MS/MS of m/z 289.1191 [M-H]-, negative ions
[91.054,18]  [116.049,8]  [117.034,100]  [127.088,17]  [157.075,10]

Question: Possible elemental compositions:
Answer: C15H18N2O4 (-1.0 ppm), C8H15FN8O3 (+4.3 ppm), C13H23O5P (-6.7 ppm), C13H17F3N2O2 (+7.5 ppm), C18H20ClF (+9.0 ppm); 29 CHNOPSFCl formulas within 10 ppm
Question: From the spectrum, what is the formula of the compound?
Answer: C15H18N2O4
Question: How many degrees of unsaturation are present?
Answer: 8
Question: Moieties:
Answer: carboxylic acid; amide; lactam; benzene ring; piperazine
Question: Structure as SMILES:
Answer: CC1(C)C(=O)NCCN1C(=O)Cc1cccc(C(=O)O)c1
Question: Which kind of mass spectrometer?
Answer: Bruker timsTOF Pro 2
Question: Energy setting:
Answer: 40 eV
Question: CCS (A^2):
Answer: 175.8
